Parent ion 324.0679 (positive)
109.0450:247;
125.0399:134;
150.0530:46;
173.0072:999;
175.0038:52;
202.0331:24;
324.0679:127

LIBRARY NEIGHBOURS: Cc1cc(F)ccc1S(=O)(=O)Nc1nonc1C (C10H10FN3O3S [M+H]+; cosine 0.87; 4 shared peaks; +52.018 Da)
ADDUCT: [M+H-NH3]+
FORMULA: C13H16F4N2O2S
FRAGMENTS: 173.0072 C7H6FO2S+, 150.0530 C6H7F3N+, 109.0450 C7H6F+
SMILES: Cc1cccc(S(=O)(=O)N2CC(N)CCC2C(F)(F)F)c1F
NAME: 1-(2-fluoro-3-methylbenzenesulfonyl)-6-(trifluoromethyl)piperidin-3-amine
INSTRUMENT: Bruker timsTOF Pro 2
COLLISION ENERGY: 20 eV
CCS: 152.6
